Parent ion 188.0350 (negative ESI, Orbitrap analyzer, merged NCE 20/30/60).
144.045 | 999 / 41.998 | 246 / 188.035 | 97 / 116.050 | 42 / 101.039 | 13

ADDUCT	[M-H]-
NEUTRAL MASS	189.0426
FORMULA	C10H7NO3
FRAGMENTS	144.045 C9H6NO-; 116.050 C8H6N-; 41.998 CNO-
RDBE	8
SMILES	O=C(O)c1c[nH]c(=O)c2ccccc12
